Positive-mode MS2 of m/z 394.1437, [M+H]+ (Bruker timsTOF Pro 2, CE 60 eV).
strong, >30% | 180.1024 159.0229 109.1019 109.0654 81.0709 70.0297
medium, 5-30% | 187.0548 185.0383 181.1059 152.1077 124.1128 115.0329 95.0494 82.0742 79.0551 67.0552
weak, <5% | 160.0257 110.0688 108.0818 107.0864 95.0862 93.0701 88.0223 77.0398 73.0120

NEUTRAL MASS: 393.1358
PRECURSOR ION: C18H24N3O5S+
FRAGMENTS: 180.1024 C10H14NO2+; 152.1077 C9H14NO+; 124.1128 C8H14N+; 115.0329 C4H7N2S+; 109.0654 C7H9O+; 81.0709 C6H9+; 79.0551 C6H7+; 70.0297 C3H4NO+
FORMULA: C18H23N3O5S
RDBE: 9
SMILES: CCOC(=O)c1sc(NC(=O)C(C)N2C(=O)C3CCCCC3C2=O)nc1C
